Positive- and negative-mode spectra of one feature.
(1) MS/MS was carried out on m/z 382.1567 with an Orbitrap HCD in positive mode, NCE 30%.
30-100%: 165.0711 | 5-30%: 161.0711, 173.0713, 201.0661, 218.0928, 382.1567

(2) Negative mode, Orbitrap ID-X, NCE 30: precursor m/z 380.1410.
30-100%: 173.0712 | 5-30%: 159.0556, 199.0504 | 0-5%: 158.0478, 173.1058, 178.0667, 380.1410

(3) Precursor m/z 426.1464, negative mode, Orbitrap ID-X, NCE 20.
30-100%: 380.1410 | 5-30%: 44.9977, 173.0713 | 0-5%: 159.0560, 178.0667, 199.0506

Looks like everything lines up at 381.1494 from 382.1567 as [M+H]+, 381.1483 from 380.1410 as [M-H]-, 381.1482 from 426.1464 as [M+HCOO]- neutral.
Neutral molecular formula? C21H20FN3O3
What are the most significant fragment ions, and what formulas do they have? from the [M+HCOO]- precursor, 380.1410 C21H19FN3O3-; 199.0506 C11H7N2O2-; 173.0713 C10H9N2O-
Structure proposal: COc1cc2c(cc1F)CCC2NC(=O)Cn1c(C)nc2ccccc2c1=O
